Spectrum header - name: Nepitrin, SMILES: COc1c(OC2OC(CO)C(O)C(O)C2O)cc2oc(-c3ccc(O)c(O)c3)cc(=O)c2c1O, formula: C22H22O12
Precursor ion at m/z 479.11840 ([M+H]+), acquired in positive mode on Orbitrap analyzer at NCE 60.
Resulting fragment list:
MAJOR (>30%): m/z 302.04205 [C15H10O7+]
MODERATE (5-30%): m/z 317.06558 [C16H13O7+]
MINOR (<5%): m/z 168.00502,186.01552
